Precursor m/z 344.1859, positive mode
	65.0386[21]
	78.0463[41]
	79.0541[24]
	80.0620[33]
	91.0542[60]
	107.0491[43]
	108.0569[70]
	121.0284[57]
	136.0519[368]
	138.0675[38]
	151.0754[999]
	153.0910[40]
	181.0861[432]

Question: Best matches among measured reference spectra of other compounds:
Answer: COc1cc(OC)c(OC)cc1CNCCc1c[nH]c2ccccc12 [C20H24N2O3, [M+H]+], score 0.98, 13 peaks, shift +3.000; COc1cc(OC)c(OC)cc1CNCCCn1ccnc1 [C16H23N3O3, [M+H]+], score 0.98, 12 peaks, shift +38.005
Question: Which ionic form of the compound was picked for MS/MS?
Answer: [M+H]+
Question: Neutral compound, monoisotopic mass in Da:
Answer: 343.1784
Question: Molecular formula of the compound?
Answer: C20H25NO4
Question: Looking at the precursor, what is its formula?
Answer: C20H26NO4+
Question: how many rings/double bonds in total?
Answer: 9
Question: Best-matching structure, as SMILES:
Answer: COc1cc(OC)c(OC)cc1CNCC1OCCc2ccccc21
Question: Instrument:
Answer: Orbitrap ID-X
Question: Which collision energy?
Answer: NCE 60%
